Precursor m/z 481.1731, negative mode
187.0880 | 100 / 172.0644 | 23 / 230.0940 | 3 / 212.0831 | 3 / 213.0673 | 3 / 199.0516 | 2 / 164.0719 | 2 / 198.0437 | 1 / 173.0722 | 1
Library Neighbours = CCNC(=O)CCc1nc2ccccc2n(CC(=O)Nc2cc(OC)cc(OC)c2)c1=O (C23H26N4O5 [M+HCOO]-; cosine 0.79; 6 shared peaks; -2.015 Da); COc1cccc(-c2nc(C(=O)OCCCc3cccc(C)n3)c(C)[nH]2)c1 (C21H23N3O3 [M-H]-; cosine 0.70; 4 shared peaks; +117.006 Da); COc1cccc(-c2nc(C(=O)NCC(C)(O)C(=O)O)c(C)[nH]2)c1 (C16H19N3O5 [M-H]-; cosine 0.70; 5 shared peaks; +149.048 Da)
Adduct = [M+HCOO]-
Neutral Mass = 436.1747
Formula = C23H24N4O5
Fragments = 230.0940 C12H12N3O2-; 187.0880 C11H11N2O-; 172.0644 C10H8N2O-
Smiles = CCOC(=O)c1cccc(NC(=O)Cn2c(=O)c(CCC(=O)NC)nc3ccccc32)c1
Name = ETHYL 3-(2-{3-[2-(METHYLCARBAMOYL)ETHYL]-2-OXO-1,2-DIHYDROQUINOXALIN-1-YL}ACETAMIDO)BENZOATE
Instrument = Orbitrap ID-X
Collision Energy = NCE 60
